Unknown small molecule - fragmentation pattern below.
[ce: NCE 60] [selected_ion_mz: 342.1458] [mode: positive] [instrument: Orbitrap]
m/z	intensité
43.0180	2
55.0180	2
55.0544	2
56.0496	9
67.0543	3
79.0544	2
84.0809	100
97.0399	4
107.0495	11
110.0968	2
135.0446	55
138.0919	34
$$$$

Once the [M+H]+ adduct is accounted for, M = 342.1458 - 1.0073 = 341.1385 Da.
Searched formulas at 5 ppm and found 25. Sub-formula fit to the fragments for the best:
C15H20FN3O5 -0.5 ppm, 100%
C11H19N9O2S +0.8 ppm, 100%
C18H19N3O4 +2.8 ppm, 100%
Tie-break: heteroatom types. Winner C18H19N3O4 (+2.8 ppm, RDBE 11); runner-up C15H20FN3O5 needs more element kinds.
Reading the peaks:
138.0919 C8H12NO+, loss of C10H8N2O3
135.0446 C8H7O2+, loss of C10H13N3O2
107.0495 C7H7O+, loss of C11H13N3O3
97.0399 C4H5N2O+, loss of C14H15NO3
84.0809 C5H10N+, loss of C13H10N2O4; tetrahydropyridinium (piperidine type)
56.0496 C3H6N+, loss of C15H14N2O4
What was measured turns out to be O=C(C1COc2ccccc2O1)N1CCCC(Oc2cnccn2)C1, i.e. C18H19N3O4.
